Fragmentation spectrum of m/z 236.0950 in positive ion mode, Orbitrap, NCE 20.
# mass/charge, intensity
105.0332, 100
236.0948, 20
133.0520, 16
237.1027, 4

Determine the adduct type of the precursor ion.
[M]+
Elemental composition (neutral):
C15H12N2O
Major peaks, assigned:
105.0332 C7H5O+
What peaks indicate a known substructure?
105.0332 = benzoyl
Functional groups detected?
amide, benzene ring, indole
Name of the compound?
N-(1H-indol-5-yl)benzamide
Putative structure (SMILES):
O=C(Nc1ccc2[nH]ccc2c1)c1ccccc1
